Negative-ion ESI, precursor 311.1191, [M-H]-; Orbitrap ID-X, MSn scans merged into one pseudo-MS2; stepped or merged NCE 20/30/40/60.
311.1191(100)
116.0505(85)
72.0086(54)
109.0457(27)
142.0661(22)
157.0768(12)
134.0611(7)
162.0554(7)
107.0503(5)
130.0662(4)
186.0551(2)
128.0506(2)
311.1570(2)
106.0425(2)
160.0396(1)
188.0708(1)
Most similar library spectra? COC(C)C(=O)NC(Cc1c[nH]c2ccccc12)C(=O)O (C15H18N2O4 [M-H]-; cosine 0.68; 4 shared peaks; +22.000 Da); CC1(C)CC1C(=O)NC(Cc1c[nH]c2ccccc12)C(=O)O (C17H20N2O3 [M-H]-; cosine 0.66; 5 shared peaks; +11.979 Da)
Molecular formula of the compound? C18H17FN2O2
Interpreted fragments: 157.0768 C10H9N2-, 142.0661 C10H8N-, 116.0505 C8H6N-, 109.0457 C7H6F-, 72.0086 C2H2NO2-
Rings/DBs: 11
Identify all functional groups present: carboxylic acid; secondary amine; benzene ring; indole; aryl fluoride
Which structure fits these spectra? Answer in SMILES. O=C(O)C(Cc1c[nH]c2ccccc12)NCc1ccccc1F
What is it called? N-(2-fluorobenzyl)tryptophan
